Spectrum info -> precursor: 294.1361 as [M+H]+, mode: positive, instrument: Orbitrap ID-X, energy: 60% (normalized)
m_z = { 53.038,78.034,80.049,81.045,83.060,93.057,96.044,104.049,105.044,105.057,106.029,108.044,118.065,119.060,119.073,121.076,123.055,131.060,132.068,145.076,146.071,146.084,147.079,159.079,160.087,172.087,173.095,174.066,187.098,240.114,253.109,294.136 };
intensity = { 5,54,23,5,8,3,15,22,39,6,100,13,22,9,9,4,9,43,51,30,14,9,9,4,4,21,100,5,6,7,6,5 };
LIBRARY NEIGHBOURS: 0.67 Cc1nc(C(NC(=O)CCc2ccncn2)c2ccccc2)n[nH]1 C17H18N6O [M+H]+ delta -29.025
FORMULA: C16H15N5O
GROUPS: amide; pyridine; imidazole
SMILES: Cc1nccn1-c1ccc(CNC(=O)c2cccnc2)cn1
